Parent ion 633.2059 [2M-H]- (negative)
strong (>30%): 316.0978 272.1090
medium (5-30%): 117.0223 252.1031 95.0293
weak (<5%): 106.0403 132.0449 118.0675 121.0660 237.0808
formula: C17H16FNO4
groups: carboxylic acid, amide, methoxy, benzene ring, aryl fluoride
smiles: COc1ccccc1CCNC(=O)c1ccc(C(=O)O)cc1F
name: 3-fluoro-4-{[2-(2-methoxyphenyl)ethyl]carbamoyl}benzoic acid
instrument: Bruker timsTOF Pro 2
collision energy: 20/40/60 eV combined
ccs: 254.0
